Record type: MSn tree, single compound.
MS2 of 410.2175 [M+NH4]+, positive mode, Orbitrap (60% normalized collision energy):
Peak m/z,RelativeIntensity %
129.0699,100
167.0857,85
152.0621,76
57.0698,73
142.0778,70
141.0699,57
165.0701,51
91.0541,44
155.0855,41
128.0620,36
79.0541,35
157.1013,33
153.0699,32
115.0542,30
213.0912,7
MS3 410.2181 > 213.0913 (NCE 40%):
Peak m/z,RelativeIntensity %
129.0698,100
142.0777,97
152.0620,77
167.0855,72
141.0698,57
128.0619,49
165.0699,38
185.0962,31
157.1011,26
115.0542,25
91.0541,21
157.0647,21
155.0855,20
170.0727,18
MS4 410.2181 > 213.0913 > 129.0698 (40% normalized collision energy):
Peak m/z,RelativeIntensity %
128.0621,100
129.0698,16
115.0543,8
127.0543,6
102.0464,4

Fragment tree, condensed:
C21H32NO7+ -(C7H19NO5)-> C14H13O2+
What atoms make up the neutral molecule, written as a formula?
C21H28O7
Natural-product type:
Terpenoids > Sesquiterpenoids > Germacrane sesquiterpenoids
Canonical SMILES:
C=C1C(=O)OC2C=C(CO)CCC=C(C=O)C(OC)C(OC(=O)C(C)CC)C12
Taxa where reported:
Lecocarpus lecocarpoides, Acanthospermum hispidum
